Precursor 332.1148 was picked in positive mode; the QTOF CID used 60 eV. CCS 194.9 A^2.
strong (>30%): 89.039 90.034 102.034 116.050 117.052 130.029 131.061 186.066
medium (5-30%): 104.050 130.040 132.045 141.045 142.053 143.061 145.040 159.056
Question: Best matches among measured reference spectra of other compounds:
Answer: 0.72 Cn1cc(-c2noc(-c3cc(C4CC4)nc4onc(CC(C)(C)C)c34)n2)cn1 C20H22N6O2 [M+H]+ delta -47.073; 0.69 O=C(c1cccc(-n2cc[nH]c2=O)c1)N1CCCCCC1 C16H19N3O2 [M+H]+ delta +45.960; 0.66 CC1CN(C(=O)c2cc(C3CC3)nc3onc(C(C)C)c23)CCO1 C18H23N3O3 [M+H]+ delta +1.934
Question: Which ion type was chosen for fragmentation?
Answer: [M+H]+
Question: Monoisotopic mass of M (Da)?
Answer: 331.1069
Question: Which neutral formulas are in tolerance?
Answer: C18H13N5O2 (+1.8 ppm), C14H22Cl2F3N (-1.9 ppm), C18H21NOS2 (+3.2 ppm), C13H19FN3O4P (-6.6 ppm), C15H23ClNO3P (-8.7 ppm); 58 CHNOPSFCl formulas within 10 ppm
Question: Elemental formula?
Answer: C18H13N5O2
Question: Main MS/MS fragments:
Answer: 186.066 C10H8N3O+; 145.040 C8H5N2O+; 141.045 C9H5N2+; 131.061 C8H7N2+; 130.029 C8H4NO+; 104.050 C7H6N+; 102.034 C7H4N+; 90.034 C6H4N+
Question: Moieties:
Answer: amide; benzene ring; pyrazole
Question: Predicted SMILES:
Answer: O=C(Nc1cccc(-c2cn[nH]c2)c1)c1n[nH]c(=O)c2ccccc12
